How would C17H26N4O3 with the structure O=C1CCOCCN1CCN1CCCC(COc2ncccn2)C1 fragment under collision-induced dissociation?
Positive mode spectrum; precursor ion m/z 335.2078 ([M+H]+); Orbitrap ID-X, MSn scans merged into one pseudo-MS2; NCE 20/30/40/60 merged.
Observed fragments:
55.018 13
56.049 17
70.065 5
88.075 4
98.060 6
142.086 100
239.175 4
335.208 20
